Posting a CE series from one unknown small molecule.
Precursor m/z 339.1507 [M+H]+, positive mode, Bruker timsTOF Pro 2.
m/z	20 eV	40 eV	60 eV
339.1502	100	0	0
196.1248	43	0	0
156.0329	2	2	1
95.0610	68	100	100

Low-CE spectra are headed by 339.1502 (C15H21ClFN6+); high-CE spectra are headed by 95.0610 (C5H7N2+).
{"fragments": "196.1248 C10H15FN3+, 95.0610 C5H7N2+", "formula": "C15H20ClFN6", "smiles": "CN(CC1CC(F)CN1Cc1ccnn1C)c1ncc(Cl)cn1"}
